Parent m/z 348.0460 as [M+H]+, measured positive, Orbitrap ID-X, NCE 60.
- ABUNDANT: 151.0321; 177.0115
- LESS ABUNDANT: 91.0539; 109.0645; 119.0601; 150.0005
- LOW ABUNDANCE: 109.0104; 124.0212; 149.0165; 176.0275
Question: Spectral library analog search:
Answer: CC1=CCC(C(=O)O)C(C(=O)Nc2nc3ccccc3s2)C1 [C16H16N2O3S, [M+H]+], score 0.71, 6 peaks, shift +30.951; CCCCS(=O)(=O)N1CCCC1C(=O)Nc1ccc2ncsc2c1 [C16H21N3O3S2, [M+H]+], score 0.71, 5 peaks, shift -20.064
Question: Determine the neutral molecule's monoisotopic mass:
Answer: 347.0398
Question: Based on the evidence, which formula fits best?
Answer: C15H13N3O3S2
Question: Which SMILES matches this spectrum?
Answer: c1cccc2sc(NC(=O)NS(=O)(=O)c3ccc(C)cc3)nc12
